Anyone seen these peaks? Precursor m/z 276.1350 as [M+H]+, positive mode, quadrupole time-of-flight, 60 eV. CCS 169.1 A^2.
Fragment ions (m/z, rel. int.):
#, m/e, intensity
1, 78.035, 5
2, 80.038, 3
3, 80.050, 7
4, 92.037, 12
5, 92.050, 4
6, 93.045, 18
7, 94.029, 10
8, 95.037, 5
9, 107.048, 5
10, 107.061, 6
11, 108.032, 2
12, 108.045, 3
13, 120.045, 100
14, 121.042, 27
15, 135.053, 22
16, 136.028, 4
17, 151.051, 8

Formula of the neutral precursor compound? C14H17N3O3. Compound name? 3-methoxy-4-(5-{[1-(methoxymethyl)cyclopropyl]methyl}-1,2,4-oxadiazol-3-yl)pyridine. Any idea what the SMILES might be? COCC1(Cc2nc(-c3ccncc3OC)no2)CC1.
